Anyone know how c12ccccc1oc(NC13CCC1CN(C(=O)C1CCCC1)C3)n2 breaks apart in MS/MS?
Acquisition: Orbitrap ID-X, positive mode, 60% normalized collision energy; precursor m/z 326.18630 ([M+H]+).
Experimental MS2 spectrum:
41.03859: 6 / 67.05411: 5 / 68.04936: 6 / 69.06976: 100 / 79.05409: 17 / 81.05719: 5 / 82.02861: 2 / 94.06504: 15 / 95.04906: 3 / 96.08069: 76 / 135.05525: 50 / 159.05534: 2 / 171.05543: 3 / 188.08197: 4 / 213.10254: 6 / 230.12918: 2
